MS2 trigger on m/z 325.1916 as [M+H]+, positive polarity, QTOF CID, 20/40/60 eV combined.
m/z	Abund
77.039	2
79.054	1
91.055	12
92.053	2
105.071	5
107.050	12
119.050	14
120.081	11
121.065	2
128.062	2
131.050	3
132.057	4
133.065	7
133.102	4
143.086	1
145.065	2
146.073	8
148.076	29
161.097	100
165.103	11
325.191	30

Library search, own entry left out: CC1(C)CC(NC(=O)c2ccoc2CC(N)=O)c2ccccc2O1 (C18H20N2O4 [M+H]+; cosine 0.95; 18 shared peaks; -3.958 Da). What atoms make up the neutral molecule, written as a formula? C20H24N2O2. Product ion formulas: 161.097 C11H13O+; 148.076 C9H10NO+; 119.050 C8H7O+. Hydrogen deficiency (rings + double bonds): 10. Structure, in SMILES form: CC1(C)CC(NC(=O)CCCc2ccccn2)c2ccccc2O1.
